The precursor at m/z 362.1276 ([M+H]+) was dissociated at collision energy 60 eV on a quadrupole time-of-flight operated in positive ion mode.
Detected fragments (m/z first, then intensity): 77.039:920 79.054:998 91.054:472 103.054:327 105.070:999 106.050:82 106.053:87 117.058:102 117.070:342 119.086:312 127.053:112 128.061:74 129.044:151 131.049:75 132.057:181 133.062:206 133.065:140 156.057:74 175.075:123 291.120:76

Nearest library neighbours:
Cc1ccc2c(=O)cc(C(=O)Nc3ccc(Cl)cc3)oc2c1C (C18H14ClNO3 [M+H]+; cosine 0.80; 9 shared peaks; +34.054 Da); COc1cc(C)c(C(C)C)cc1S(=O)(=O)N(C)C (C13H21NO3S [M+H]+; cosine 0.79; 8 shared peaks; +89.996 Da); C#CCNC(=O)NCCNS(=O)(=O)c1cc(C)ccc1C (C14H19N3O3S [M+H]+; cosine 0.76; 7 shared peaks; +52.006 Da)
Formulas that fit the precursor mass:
C12H21F2NO9 (+5.2 ppm), C14H18F3N5OS (+5.3 ppm), C19H15N5O3 (+7.8 ppm), C15H20FNO8 (+8.4 ppm); 89 CHNOPSFCl formulas within 10 ppm
Formula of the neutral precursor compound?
C19H15N5O3
Assigned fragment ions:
175.075 C11H11O2+; 133.065 C9H9O+; 117.070 C9H9+; 79.054 C6H7+; 77.039 C6H5+
Structure, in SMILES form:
c1(=O)cc(C(=O)Nc2ccc(-n3ncnn3)cc2)oc2c(C)c(C)ccc12
State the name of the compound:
7,8-dimethyl-4-oxo-N-[4-(2H-1,2,3,4-tetrazol-2-yl)phenyl]-4H-chromene-2-carboxamide
